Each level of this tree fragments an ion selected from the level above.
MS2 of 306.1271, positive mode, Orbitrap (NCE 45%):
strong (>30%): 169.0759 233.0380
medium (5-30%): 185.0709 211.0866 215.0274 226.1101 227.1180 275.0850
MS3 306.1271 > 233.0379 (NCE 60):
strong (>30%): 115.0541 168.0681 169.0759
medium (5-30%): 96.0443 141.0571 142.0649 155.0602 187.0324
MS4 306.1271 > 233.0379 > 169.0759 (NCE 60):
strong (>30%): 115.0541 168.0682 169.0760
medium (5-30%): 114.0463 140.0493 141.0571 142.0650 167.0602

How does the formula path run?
C15H20N3O2S+ -(C4H11N)-> C11H9N2O2S+ -(O2S)-> C11H9N2+
In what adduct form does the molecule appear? [M+H]+. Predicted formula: C15H19N3O2S. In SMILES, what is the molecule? CNS(=O)(=O)c1cccnc1Nc1cccc(C(C)C)c1.
